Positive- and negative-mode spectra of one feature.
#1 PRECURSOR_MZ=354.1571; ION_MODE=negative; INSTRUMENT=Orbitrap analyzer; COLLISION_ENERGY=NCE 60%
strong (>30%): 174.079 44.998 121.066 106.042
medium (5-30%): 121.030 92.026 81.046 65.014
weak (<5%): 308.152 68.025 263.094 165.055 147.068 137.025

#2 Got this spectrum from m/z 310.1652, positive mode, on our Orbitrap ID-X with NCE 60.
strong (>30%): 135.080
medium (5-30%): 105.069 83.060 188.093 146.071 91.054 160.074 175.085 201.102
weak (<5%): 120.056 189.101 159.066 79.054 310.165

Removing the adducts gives 309.1589 from 354.1571 as [M+HCOO]-; 309.1579 from 310.1652 as [M+H]+.
- Formula: C17H19N5O
- Interpreted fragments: from the [M+H]+ precursor, 188.093 C9H10N5+; 135.080 C9H11O+; 105.069 C8H9+; 91.054 C7H7+; 83.060 C4H7N2+
- Propose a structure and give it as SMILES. COc1cccc(CCNc2cc(-n3ccnc3C)ncn2)c1
